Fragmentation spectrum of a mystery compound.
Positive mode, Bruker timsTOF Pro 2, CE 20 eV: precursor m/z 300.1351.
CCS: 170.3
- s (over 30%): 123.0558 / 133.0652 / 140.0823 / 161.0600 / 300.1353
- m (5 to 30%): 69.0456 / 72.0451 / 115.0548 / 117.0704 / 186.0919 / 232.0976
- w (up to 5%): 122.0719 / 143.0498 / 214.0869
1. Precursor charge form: [M+H]+
2. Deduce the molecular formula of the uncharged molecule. C16H17N3O3
3. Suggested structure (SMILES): c1ccn(CCC(=O)NC2CC(C(=O)O)c3ccccc32)n1
4. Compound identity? 3-[3-(1H-pyrazol-1-yl)propanamido]-2,3-dihydro-1H-indene-1-carboxylic acid
